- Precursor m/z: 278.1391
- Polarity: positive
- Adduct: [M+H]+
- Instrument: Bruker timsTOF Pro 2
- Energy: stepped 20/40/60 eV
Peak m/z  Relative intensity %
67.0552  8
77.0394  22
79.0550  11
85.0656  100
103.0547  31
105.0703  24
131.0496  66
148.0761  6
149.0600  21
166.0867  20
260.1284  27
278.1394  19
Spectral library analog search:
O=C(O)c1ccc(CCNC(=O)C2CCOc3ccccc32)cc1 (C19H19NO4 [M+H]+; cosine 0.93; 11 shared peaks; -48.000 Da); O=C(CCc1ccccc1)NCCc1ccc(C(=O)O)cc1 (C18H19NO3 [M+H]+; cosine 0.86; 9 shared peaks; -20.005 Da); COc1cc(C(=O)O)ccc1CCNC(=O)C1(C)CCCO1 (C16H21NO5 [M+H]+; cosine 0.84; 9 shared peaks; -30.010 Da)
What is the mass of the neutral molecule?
277.1314
Candidate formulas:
C15H19NO4 (+1.5 ppm), C16H15N5 (-3.3 ppm), C15H20ClN3 (-9.9 ppm); 15 CHNOPSFCl formulas within 10 ppm
From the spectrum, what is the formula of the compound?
C15H19NO4
Give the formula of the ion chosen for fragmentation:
C15H20NO4+
Note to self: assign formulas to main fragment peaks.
260.1284 C15H18NO3+; 131.0496 C9H7O+; 105.0703 C8H9+; 103.0547 C8H7+; 85.0656 C5H9O+
What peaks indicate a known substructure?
77.0394 = phenyl
Write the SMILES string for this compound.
CC1CCC(C(=O)NCCc2ccc(C(=O)O)cc2)O1
